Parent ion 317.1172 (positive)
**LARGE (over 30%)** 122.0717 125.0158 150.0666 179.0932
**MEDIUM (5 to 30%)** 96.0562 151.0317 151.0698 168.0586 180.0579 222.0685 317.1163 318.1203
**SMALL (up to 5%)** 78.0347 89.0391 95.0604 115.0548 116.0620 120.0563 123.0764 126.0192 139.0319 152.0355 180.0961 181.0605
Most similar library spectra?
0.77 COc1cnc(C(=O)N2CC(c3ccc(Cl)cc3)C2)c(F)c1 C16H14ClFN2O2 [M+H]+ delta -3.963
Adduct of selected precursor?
[M+H]+
Formula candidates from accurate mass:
C11H14F2N6O3 (+1.2 ppm), C16H17ClN4O (+2.6 ppm), C14H13FN6O2 (+4.8 ppm), C10H22Cl2N4O3 (+9.6 ppm); 60 CHNOPSFCl formulas within 10 ppm
What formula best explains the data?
C16H17ClN4O
Q: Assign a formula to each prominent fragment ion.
180.0579 C10H11ClN+; 179.0932 C8H11N4O+; 150.0666 C7H8N3O+; 125.0158 C7H6Cl+; 122.0717 C6H8N3+
Substructure-indicative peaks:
125.0158 = chlorobenzyl
Groups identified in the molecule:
amide; benzene ring; aryl chloride
Structure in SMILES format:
O=C(C1CCc2nncn2C1)N1CC(c2cccc(Cl)c2)C1
MS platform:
Bruker timsTOF Pro 2
Collision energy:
40 eV
CCS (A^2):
179.2
